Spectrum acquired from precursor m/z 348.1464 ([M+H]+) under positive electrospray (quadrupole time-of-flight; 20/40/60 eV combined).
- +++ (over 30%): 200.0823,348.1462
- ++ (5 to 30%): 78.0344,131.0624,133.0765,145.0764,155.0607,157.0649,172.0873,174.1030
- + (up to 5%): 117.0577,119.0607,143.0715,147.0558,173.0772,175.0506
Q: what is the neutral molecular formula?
C19H17N5O2
Groups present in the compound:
amide, benzene ring, pyridine, pyrazole
Putative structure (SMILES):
CCc1c(C(=O)Nc2ccc3nc(C)oc3c2)cnn1-c1ccccn1
